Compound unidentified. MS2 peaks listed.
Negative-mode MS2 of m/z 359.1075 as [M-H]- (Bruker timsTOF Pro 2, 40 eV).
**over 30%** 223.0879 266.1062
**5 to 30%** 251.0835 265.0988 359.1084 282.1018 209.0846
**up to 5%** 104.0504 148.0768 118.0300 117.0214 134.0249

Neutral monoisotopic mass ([M-H]-): 359.1075 + 1.0073 = 360.1148 Da
Formula: C18H20N2O4S, +1.1 ppm, RDBE 10 (one of 106 candidates at 10 ppm).
Product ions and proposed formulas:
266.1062 C16H14N2O2-, loss of C2H5O2S
265.0988 C16H13N2O2-, loss of C2H6O2S
251.0835 C15H11N2O2-, loss of C3H8O2S
223.0879 C14H11N2O-, loss of C4H8O3S
148.0768 C9H10NO-, loss of C9H9NO3S
104.0504 C7H6N-, loss of C11H13NO4S
Here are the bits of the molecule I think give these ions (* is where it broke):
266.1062 *c1ccc(NC(=O)c2ccc(CNC(C)=O)cc2)cc1
265.0988 *c1ccc(NC(=O)c2ccc(CNC(C)=O)cc2)cc1
251.0835 *C(=O)NCc1ccc(C(=O)Nc2ccc(*)cc2)cc1
223.0879 *NCc1ccc(C(=O)Nc2ccc(*)cc2)cc1
Formula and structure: C18H20N2O4S; CCS(=O)(=O)c1ccc(NC(=O)c2ccc(CNC(C)=O)cc2)cc1
